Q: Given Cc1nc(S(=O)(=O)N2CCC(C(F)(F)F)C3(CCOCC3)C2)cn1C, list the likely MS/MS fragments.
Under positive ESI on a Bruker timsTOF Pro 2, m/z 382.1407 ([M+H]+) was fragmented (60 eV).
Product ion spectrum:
74.0069/18 C2H4NS+
95.0610/100
96.0817/8 C6H10N+
101.0175/12
108.0809/9 C7H10N+
111.0559/7
115.0338/18
159.0232/79
164.0688/21 C7H9F3N+
176.0692/11 C8H9F3N+
178.0846/62 C8H11F3N+
222.1116/10
CCS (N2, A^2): 185.3
